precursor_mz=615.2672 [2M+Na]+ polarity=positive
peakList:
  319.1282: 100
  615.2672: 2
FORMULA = C15H16N6O
FRAGMENTS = 319.1282 C15H16N6NaO+
INSTRUMENT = Bruker timsTOF Pro 2
COLLISION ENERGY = 20 eV
CCS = 243.9
